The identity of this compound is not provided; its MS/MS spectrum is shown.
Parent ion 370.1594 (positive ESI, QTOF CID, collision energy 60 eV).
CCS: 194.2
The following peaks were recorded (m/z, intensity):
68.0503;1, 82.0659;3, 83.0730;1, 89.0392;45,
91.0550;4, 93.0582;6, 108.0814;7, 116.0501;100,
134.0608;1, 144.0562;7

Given [M+H]+, one obtains M = 370.1594 - 1.0073 = 369.1521 Da.
Within 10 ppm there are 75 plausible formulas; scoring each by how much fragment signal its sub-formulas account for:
C13H23N9S2 +0.9 ppm, 100%
C20H23N3O2S +2.8 ppm, 100%
C12H19N9O5 +3.3 ppm, 100%
C20H23N3O2S or C13H23N9S2? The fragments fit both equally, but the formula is C20H23N3O2S (+2.8 ppm, RDBE 11).
Here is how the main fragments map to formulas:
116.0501 C8H6N+, loss of C12H18N2O2S
108.0814 C7H10N+, loss of C13H14N2O2S
93.0582 C6H7N+, loss of C14H17N2O2S
91.0550 C7H7+, loss of C13H17N3O2S
89.0392 C7H5+, loss of C13H19N3O2S
Cleavage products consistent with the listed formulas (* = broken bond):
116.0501 *c1ccc(C#N)c(C)c1
108.0814 *Nc1cccc(C)c1
93.0582 *Nc1cccc(*)c1
91.0550 *c1cccc(C)c1
These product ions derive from c1(C#N)ccc(S(=O)(=O)N2CCC(Nc3cccc(C)c3)CC2)cc1C, molecular formula C20H23N3O2S.
